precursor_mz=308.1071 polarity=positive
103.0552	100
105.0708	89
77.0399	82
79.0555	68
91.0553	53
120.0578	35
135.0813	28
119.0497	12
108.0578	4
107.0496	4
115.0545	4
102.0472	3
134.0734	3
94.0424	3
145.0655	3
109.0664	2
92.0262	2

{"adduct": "[M+H]+", "formula": "C14H17N3O3S", "precursor_ion": "C14H18N3O3S+", "fragments": "135.0813 C9H11O+, 119.0497 C8H7O+, 107.0496 C7H7O+, 105.0708 C8H9+, 103.0552 C8H7+, 91.0553 C7H7+, 79.0555 C6H7+, 77.0399 C6H5+", "diagnostic_ions": "107.0496 = hydroxybenzyl, 91.0553 = benzyl/tropylium, 77.0399 = phenyl", "rdbe": "8", "smiles": "COc1ccc(CCS(=O)(=O)c2nncn2C2CC2)cc1", "instrument": "Bruker timsTOF Pro 2", "collision_energy": "60 eV", "ccs": "161.8"}
